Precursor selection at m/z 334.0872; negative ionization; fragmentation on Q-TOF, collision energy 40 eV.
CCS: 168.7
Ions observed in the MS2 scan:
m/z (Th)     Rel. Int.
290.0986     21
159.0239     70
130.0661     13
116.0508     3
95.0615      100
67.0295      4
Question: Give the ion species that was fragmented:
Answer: [M-H]-
Question: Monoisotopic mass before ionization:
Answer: 335.0940
Question: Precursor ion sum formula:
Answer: C15H16N3O4S-
Question: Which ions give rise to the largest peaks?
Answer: 290.0986 C14H16N3O2S-, 130.0661 C9H8N-, 95.0615 C5H7N2-, 67.0295 C3H3N2-
Question: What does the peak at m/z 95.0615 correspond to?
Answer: C5H7N2-
Question: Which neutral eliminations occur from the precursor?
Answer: CO2 (carbon dioxide) to 290.0986
Question: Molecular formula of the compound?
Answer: C15H17N3O4S
Question: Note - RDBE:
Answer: 9
Question: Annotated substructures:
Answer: carboxylic acid; aniline nitrogen; sulfonamide; benzene ring; pyrazole
Question: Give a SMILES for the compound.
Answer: CCn1cc(S(=O)(=O)N2CC(CC(=O)O)c3ccccc32)cn1
Question: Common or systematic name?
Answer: 2-{1-[(1-ethyl-1H-pyrazol-4-yl)sulfonyl]-2,3-dihydro-1H-indol-3-yl}acetic acid
